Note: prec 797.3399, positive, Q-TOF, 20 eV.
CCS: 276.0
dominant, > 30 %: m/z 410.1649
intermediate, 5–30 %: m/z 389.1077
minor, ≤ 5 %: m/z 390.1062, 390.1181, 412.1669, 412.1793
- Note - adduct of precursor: [2M+Na]+
- Which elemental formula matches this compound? C21H23F2N3O2
- Annotated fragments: 410.1649 C21H23F2N3NaO2+
